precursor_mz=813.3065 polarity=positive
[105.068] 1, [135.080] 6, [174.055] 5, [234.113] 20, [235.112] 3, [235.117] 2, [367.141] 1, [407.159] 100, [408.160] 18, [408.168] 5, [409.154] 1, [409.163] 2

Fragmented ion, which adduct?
[2M+H]+
Which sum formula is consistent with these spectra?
C21H21F3N2O3
Main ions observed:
174.055 C10H8NO2+; 135.080 C9H11O+
Which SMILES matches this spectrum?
COc1ccc(CCNC(=O)C2CC(=O)N(c3cccc(C(F)(F)F)c3)C2)cc1
Which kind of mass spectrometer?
Bruker timsTOF Pro 2
Energy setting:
40 eV
CCS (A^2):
269.7
